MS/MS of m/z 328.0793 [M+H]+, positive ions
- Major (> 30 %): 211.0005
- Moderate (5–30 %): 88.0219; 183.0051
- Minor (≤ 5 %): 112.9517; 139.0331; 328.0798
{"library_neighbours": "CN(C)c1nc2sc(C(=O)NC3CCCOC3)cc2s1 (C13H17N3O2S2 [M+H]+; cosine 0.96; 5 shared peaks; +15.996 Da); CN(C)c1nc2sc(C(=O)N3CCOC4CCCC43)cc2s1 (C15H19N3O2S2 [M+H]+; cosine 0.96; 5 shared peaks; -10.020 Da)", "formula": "C13H17N3O3S2", "fragments": "211.0005 C8H7N2OS2+; 183.0051 C7H7N2S2+", "groups": "amide, thiophene, thiazole", "smiles": "CN(C)c1nc2sc(C(=O)NCC3COCCO3)cc2s1", "name": "2-(dimethylamino)-N-[(1,4-dioxan-2-yl)methyl]thieno[2,3-d][1,3]thiazole-5-carboxamide", "instrument": "Bruker timsTOF Pro 2", "collision_energy": "20/40/60 eV combined", "ccs": "176.1"}
